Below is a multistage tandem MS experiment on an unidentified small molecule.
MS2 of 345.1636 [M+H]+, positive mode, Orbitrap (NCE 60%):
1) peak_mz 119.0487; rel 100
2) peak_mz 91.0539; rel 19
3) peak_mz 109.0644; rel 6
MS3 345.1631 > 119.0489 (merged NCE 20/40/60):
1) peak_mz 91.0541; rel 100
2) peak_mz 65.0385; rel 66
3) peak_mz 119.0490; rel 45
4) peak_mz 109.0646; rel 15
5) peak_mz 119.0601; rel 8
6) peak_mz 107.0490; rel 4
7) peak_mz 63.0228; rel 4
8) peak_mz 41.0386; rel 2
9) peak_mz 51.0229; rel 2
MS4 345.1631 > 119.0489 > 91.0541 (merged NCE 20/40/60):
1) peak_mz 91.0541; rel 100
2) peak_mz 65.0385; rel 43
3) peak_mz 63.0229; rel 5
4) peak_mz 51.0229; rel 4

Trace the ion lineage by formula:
C19H25N2O2S+ -(C11H18N2OS)-> C8H7O+ -(CO)-> C7H7+
{"formula": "C19H24N2O2S", "smiles": "Cc1ccccc1C(=O)NC(C)C(c1cccs1)N1CCOCC1"}
